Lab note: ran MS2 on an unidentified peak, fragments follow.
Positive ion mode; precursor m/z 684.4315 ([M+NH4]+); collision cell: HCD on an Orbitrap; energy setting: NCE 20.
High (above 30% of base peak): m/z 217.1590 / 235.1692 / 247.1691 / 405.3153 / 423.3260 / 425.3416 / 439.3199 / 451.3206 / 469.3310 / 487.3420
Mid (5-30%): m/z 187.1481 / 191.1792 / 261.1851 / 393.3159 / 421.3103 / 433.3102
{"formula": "C36H58O11", "smiles": "CC1(C)CCC2(C(=O)O)CCC3(C)C(=CCC4C5(C)CC(O)C(OC6OC(CO)C(O)C(O)C6O)C(C)(CO)C5C(O)CC43C)C2C1", "name": "3-(Hexopyranosyloxy)-2,6,23-trihydroxyolean-12-en-28-oic acid"}
